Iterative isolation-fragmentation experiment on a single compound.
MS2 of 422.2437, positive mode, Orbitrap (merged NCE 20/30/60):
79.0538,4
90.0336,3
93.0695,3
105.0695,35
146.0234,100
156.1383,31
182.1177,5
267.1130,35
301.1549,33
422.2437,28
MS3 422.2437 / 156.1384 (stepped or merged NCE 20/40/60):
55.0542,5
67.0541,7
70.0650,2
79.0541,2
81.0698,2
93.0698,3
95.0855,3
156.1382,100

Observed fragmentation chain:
C25H32N3O3+, minus C16H14N2O2 gives C9H18NO+
Precursor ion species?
[M+H]+
What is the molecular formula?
C25H31N3O3
Which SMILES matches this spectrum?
O=C(NCCc1ccccc1)c1ccc(NC(=O)N2CCC(C3CCOCC3)C2)cc1
